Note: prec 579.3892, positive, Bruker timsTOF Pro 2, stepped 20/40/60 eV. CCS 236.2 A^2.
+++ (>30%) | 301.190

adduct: [2M+Na]+
formula: C16H26N2O2
